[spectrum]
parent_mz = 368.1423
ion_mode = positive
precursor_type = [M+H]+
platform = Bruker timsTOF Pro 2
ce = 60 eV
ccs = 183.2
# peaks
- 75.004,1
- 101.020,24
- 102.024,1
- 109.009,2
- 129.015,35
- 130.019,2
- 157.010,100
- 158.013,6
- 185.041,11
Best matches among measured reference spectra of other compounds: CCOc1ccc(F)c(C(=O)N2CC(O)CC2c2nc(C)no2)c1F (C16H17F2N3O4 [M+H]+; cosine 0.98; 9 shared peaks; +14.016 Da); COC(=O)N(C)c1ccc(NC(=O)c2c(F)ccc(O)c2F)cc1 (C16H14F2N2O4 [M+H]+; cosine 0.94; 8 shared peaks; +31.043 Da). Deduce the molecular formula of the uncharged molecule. C17H19F2N3O4. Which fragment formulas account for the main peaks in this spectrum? 185.041 C9H7F2O2+; 157.010 C7H3F2O2+; 129.015 C6H3F2O+; 101.020 C5H3F2+. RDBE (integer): 9. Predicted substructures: amide, methoxy, benzene ring, pyrrolidine, aryl fluoride. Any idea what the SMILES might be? CCOc1ccc(F)c(C(=O)N2CC(OC)CC2c2nnc(C)o2)c1F. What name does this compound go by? 2-[(2R,4S)-1-(3-ethoxy-2,6-difluorobenzoyl)-4-methoxypyrrolidin-2-yl]-5-methyl-1,3,4-oxadiazole.
